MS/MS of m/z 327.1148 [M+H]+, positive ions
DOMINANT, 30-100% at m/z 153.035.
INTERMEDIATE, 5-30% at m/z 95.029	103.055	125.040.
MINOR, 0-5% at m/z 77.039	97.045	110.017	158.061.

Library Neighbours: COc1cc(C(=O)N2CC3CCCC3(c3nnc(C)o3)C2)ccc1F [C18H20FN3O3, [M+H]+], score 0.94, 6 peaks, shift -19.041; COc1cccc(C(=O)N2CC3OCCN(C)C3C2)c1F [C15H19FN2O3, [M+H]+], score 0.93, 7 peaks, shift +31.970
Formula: C18H15FN2O3
Fragments: 153.035 C8H6FO2+; 125.040 C7H6FO+; 95.029 C6H4F+
Groups: amide, methoxy, benzene ring, aryl fluoride
Smiles: COc1ccc(C(=O)NCc2ncc(-c3ccccc3)o2)cc1F
Name: 3-fluoro-4-methoxy-N-[(5-phenyl-1,3-oxazol-2-yl)methyl]benzamide
Instrument: Bruker timsTOF Pro 2
Collision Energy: 40 eV
Ccs: 181.3
